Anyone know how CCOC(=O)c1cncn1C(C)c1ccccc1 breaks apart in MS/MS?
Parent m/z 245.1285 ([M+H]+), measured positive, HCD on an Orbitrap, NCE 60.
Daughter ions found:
67.0287 / 2 = C3H3N2+, 68.0127 / 4, 77.0382 / 3 = C6H5+, 79.0538 / 15 = C6H7+, 95.0236 / 91 = C4H3N2O+, 103.0538 / 11 = C8H7+, 105.0695 / 64 = C8H9+, 113.0341 / 100 = C4H5N2O2+
